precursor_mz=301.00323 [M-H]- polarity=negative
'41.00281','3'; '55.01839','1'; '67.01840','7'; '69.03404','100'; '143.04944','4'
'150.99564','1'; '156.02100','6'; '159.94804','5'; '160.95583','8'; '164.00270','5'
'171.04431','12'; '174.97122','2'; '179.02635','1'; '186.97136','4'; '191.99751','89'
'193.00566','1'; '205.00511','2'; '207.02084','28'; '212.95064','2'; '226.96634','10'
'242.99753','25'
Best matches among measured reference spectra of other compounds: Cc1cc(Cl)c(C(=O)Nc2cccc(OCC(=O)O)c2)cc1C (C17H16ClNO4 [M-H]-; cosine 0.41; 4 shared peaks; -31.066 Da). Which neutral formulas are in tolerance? C13H12Cl2O4 (-2.5 ppm), C12H3F5N2O2 (-3.2 ppm), C14H7ClN2O4 (+3.5 ppm); 36 CHNOPSFCl formulas within 5 ppm. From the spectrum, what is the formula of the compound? C13H12Cl2O4. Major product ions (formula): 242.99753 C11H9Cl2O2-, 226.96634 C10H5Cl2O2-, 207.02084 C11H8ClO2-, 191.99751 C10H5ClO2-, 171.04431 C11H7O2-, 160.95583 C6H3Cl2O-, 69.03404 C4H5O-, 67.01840 C4H3O-. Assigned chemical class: Phenoxyacetic acid derivatives. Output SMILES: C=C(CC)C(=O)c1ccc(OCC(=O)O)c(Cl)c1Cl. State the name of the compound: Ethacrynic acid. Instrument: Orbitrap ID-X. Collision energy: NCE 60%.
